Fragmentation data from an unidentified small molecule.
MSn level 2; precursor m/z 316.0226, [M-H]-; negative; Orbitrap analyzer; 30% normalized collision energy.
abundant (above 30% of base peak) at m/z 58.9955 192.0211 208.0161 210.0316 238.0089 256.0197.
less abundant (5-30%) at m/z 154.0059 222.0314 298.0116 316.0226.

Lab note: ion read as [M-H]-, so M = 316.0226 + 1.0073 = 317.0299 Da.
Of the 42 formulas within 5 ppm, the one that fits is C13H16ClNO2S2 (-3.9 ppm, RDBE 6).
Which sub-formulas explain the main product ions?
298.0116 C13H13ClNOS2-, loss of water (H2O)
256.0197 C11H11ClNO2S-, loss of C2H4S
238.0089 C11H9ClNOS-, loss of C2H6OS
222.0314 C11H9ClNO2-, loss of C2H6S2
210.0316 C10H9ClNO2-, loss of C3H6S2
208.0161 C10H7ClNO2-, loss of C3H8S2
192.0211 C10H7ClNO-, loss of C3H8OS2
154.0059 C7H5ClNO-, loss of C6H10OS2
58.9955 C2H3S-, loss of C11H12ClNO2S
Formula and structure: C13H16ClNO2S2; O=C(NCC1(O)CSCCSC1)c1cccc(Cl)c1
